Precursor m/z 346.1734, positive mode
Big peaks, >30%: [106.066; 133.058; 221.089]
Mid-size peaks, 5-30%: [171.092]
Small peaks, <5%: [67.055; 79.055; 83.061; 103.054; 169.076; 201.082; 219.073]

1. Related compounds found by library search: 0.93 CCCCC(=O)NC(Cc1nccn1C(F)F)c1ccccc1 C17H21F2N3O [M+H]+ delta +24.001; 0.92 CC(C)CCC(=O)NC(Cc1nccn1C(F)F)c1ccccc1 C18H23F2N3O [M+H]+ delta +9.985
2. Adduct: [M+H]+
3. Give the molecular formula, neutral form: C19H21F2N3O
4. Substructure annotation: amide; benzene ring; imidazole
5. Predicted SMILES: O=C(CC1C=CCC1)NC(Cc1nccn1C(F)F)c1ccccc1
6. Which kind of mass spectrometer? Bruker timsTOF Pro 2
7. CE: 40 eV
8. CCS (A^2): 182.1
